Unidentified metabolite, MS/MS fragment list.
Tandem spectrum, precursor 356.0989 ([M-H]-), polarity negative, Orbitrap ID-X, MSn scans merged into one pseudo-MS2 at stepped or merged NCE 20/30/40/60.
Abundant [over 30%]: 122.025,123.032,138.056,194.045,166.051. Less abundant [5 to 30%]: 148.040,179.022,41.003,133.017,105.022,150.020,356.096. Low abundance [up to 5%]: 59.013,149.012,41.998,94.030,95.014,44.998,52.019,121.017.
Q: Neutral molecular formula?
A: C15H19NO9
Q: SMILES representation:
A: COc1ccc2c(c1)OC(OC1OC(CO)C(O)C(O)C1O)C(=O)N2
Q: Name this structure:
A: (2S,3R,4S,5S,6R)-2-[[(2R)-3-hydroxy-7-methoxy-2H-1,4-benzoxazin-2-yl]oxy]-6-(hydroxymethyl)oxane-3,4,5-triol
